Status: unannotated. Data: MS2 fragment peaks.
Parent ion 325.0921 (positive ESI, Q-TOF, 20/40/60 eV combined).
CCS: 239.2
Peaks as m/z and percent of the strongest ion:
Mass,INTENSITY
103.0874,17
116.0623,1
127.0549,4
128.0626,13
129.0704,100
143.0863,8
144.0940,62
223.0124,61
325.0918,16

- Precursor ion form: [M+H]+
- What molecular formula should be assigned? C15H21BrN2O
- Tentative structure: CN(C)CC(=O)NC1CCCCc2cc(Br)ccc21
